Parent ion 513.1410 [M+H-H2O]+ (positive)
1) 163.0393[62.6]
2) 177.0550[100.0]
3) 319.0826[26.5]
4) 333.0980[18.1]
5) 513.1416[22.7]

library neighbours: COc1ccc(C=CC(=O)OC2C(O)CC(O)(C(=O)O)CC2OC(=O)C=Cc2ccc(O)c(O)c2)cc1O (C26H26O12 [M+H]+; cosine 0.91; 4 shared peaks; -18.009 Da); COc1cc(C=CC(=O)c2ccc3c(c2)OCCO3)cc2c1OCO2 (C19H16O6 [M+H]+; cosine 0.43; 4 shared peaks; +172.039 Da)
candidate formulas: C15H29Cl2N10O5P (+1.1 ppm), C28H21ClF2N6O (+1.8 ppm), C26H26O12 (+3.5 ppm), C24H28F2O9S (+3.9 ppm), C25H25ClF2N6OS (-4.6 ppm); 289 CHNOPSFCl formulas within 5 ppm
formula: C26H26O12
class: Organic oxygen compounds / Organooxygen compounds
np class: Shikimates and Phenylpropanoids > Phenylpropanoids (C6-C3) > Cinnamic acids and derivatives
smiles: COc1cc(C=CC(=O)OC2CC(O)(C(=O)O)CC(O)C2OC(=O)C=Cc2ccc(O)c(O)c2)ccc1O
name: 4-Caffeoyl-5-feruloylquinic acid
reported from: Coffea canephora
instrument: Orbitrap ID-X
collision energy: 20% (normalized)
